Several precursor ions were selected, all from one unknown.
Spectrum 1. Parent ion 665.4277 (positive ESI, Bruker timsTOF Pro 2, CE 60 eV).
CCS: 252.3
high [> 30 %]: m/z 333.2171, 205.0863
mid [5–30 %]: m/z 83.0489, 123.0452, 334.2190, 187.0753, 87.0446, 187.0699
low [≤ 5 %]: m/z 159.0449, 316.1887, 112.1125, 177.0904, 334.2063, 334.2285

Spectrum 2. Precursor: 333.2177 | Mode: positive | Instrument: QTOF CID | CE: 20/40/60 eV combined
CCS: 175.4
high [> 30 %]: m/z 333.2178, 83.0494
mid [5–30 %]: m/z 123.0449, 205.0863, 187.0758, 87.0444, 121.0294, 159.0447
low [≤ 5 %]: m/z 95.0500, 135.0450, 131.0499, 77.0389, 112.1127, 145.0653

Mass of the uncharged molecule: 332.2102 from 665.4277 as [2M+H]+, 332.2104 from 333.2177 as [M+H]+.
formula	C19H28N2O3
fragments	from the [2M+H]+ precursor, 333.2171 C19H29N2O3+; 205.0863 C12H13O3+; 187.0753 C12H11O2+; 123.0452 C7H7O2+; 83.0489 C5H7O+
smiles	c1(OCC2CCCO2)ccccc1C(=O)N1CCCC(C(C)N)C1
name	1-(1-{2-[(oxolan-2-yl)methoxy]benzoyl}piperidin-3-yl)ethan-1-amine
